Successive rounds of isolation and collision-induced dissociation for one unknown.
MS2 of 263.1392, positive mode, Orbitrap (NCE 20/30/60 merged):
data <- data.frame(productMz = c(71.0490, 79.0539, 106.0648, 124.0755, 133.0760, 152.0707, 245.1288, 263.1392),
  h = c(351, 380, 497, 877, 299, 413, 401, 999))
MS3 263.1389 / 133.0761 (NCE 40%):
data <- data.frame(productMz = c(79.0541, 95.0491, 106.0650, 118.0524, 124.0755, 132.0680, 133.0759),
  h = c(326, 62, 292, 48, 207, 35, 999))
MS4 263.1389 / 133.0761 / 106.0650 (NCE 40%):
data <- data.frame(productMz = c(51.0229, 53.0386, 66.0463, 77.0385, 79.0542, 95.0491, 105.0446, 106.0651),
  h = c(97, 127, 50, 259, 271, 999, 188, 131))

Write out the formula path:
C14H19N2O3+, minus C6H10O3 gives C8H9N2+, minus CHN gives C7H8N+
adduct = [M+H]+
formula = C14H18N2O3
smiles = Cc1cc(C)nc(C(=O)NC2CC(CC(=O)O)C2)c1
